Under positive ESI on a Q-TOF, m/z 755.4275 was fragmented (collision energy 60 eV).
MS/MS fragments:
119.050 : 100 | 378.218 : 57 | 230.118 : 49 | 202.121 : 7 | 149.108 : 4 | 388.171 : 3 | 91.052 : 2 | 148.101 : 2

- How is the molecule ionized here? [2M+H]+
- Which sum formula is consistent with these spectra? C23H27N3O2
- Give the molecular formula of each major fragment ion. 378.218 C23H28N3O2+; 230.118 C14H16NO2+; 119.050 C8H7O+
- Which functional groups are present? amide, benzene ring, pyridine, piperidine, pyrrolidine
- In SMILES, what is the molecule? Cc1ccc(C(=O)N2CCCC(C(=O)N3CCCC3c3ccncc3)C2)cc1
